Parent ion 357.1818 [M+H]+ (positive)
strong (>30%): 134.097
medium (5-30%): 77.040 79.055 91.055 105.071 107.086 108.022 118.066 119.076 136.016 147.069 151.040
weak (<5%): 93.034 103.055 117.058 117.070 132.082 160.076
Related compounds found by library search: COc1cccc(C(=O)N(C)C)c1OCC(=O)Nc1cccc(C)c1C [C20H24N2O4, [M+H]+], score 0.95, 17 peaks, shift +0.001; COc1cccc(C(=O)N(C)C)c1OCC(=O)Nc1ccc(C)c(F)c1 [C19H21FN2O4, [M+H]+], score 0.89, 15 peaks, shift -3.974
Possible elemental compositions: C20H24N2O4 (+2.6 ppm), C11H29N6O3PS (-4.0 ppm), C20H25ClN4 (-6.3 ppm), C25H24O2 (-8.7 ppm), C18H23F3N2O2 (+9.4 ppm); 57 CHNOPSFCl formulas within 10 ppm
Give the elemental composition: C20H24N2O4
Report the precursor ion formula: C20H25N2O4+
Give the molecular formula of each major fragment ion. 151.040 C8H7O3+; 134.097 C9H12N+; 105.071 C8H9+
SMILES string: COc1cccc(C(=O)N(C)C)c1OCC(=O)Nc1ccc(C)cc1C
Instrument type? Bruker timsTOF Pro 2
Collision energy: 60 eV
CCS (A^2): 182.3
